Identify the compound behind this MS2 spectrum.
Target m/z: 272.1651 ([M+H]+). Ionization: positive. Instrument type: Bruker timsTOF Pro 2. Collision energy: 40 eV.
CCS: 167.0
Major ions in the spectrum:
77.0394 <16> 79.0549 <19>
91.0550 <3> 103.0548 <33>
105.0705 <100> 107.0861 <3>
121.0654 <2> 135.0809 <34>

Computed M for [M+H]+: 272.1651 - 1.0073 = 271.1578
Candidates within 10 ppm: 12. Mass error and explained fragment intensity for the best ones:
C10H21N7S -0.3 ppm, 83%
C14H22FNO3 -2.0 ppm, 84%
C17H21NO2 +2.2 ppm, 100%
C7H19F2N7O2 +3.7 ppm, 82%
C10H18FN7O +7.9 ppm, 100%
Rather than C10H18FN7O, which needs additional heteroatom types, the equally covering C17H21NO2 is selected (+2.2 ppm, RDBE 8).
Explaining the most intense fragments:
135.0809 C9H11O+, loss of C8H11NO
107.0861 C8H11+, loss of C9H11NO2
105.0705 C8H9+, loss of C9H13NO2
103.0548 C8H7+, loss of C9H15NO2
91.0550 C7H7+, loss of C10H15NO2; benzyl/tropylium
79.0549 C6H7+, loss of C11H15NO2
77.0394 C6H5+, loss of C11H17NO2; phenyl
Give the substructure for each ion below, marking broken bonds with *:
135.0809 *Cc1cccc(OC)c1C
79.0549 *c1ccccc1
77.0394 *c1ccccc1
The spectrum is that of 2-{[(3-methoxy-2-methylphenyl)methyl]amino}-2-phenylethan-1-ol, C17H21NO2, SMILES COc1cccc(CNC(CO)c2ccccc2)c1C.
